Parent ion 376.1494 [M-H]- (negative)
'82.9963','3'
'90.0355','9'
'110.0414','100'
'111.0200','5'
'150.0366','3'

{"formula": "C19H24FN3O2S", "smiles": "CC(C)(C)N(CC(=O)NCc1cccs1)CC(=O)Nc1ccc(F)cc1", "name": "2-[tert-butyl({[(4-fluorophenyl)carbamoyl]methyl})amino]-N-[(thiophen-2-yl)methyl]acetamide", "instrument": "Bruker timsTOF Pro 2", "collision_energy": "60 eV", "ccs": "190.3"}
